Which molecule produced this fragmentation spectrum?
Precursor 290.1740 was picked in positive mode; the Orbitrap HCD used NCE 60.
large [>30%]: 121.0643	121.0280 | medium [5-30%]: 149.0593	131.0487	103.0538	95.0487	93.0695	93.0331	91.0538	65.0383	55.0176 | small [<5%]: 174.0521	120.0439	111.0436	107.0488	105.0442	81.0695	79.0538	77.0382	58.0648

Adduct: [M+H]+
Precursor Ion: C17H24NO3+
Formula: C17H23NO3
Rdbe: 7
Groups: amide; benzene ring; morpholine
Smiles: CCOc1ccccc1C(=O)N1CCOC2CCCCC21
